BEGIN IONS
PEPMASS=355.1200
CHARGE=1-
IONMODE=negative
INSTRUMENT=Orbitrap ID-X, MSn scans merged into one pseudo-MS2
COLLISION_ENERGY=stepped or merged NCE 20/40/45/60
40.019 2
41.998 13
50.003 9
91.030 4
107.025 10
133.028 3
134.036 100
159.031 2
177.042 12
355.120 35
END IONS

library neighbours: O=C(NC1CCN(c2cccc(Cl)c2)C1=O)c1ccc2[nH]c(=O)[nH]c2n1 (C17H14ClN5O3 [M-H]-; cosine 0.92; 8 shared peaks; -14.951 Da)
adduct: [M-H]-
neutral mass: 356.1273
candidate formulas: C21H16N4O2 (-0.1 ppm), C14H26Cl2N2O4 (+0.9 ppm), C11H25N4O5PS (-3.0 ppm), C16H16F4N4O (+3.5 ppm); 43 CHNOPSFCl formulas within 5 ppm
formula: C21H16N4O2
diagnostic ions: 41.998 = cyanate
groups: amide; benzene ring; pyridine; imidazole
smiles: O=C(c1ccc2[nH]c(=O)[nH]c2n1)N1Cc2ccccc2-c2ccccc2C1
